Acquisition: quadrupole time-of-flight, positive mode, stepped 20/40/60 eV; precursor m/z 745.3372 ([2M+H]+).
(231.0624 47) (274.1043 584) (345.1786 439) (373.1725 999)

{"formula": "C21H22F2N2O2", "fragments": "373.1725 C21H23F2N2O2+; 274.1043 C16H14F2NO+", "groups": "amide, lactam, benzene ring, piperazine, aryl fluoride", "smiles": "c1c(C(=O)N2CCNC(=O)C2C(C)C)ccc(-c2ccc(F)cc2C)c1F"}
